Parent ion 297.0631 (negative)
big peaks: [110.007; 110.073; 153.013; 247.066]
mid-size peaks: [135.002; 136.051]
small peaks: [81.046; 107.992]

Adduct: [M-H]-
Formula: C12H12F2N4OS
Fragments: 247.066 C11H11N4OS-, 110.073 C5H8N3-, 110.007 C5H4NS-
Groups: amide; thioether; pyridine; imidazole
Smiles: O=C(NCCc1ncc[nH]1)c1cccnc1SC(F)F
Instrument: Bruker timsTOF Pro 2
Collision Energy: 40 eV
Ccs: 163.3
